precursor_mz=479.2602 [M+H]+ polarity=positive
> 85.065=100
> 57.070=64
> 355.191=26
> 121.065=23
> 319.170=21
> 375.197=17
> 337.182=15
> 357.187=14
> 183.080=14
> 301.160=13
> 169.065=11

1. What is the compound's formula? C27H36F2O5
2. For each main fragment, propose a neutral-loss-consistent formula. 121.065 C8H9O+; 85.065 C5H9O+; 57.070 C4H9+
3. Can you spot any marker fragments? 57.070 = butyl cation
4. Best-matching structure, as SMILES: CCCCC(=O)OCC(=O)C1C(C)CC2C3CC(F)C4=CC(=O)C=CC4(C)C3(F)C(O)CC21C
5. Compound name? diflucortolone valerate
6. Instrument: Orbitrap ID-X
7. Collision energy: NCE 15
